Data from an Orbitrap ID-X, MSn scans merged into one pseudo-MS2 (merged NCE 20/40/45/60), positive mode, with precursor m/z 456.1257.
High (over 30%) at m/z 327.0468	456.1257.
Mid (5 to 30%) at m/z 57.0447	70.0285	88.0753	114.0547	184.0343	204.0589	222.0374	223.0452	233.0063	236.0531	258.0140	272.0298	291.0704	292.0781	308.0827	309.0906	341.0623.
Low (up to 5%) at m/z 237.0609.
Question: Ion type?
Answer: [M+H]+
Question: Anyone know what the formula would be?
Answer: C22H22ClN5O2S
Question: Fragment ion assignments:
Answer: 327.0468 C16H12ClN4S+; 223.0452 C14H9NS+; 70.0285 C3H4NO+
Question: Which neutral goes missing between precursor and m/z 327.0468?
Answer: C6H11NO2
Question: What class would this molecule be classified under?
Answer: Thienodiazepines
Question: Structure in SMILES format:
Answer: Cc1nnc2n1-c1sc(CCC(=O)N3CCOCC3)cc1C(c1ccccc1Cl)=NC2
Question: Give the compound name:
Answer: Apafant
